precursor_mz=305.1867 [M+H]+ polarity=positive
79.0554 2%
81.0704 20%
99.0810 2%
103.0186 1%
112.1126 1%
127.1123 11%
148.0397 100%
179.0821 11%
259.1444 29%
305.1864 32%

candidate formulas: C17H24N2O3 (+2.4 ppm), C15H29O4P (-3.0 ppm), C16H29ClO3 (-3.6 ppm), C17H24F4 (-6.5 ppm), C12H24F4N2O2 (+6.7 ppm); 15 CHNOPSFCl formulas within 10 ppm
formula: C17H24N2O3
fragments: 259.1444 C15H19N2O2+; 179.0821 C9H11N2O2+; 148.0397 C8H6NO2+; 127.1123 C8H15O+; 81.0704 C6H9+
neutral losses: C2H6O (ethanol) to 259.1444
smiles: C1(C)(C)C(OCC)CC1N(C)C(=O)c1ccc(C(N)=O)cc1
instrument: Bruker timsTOF Pro 2
collision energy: 20 eV
ccs: 175.8
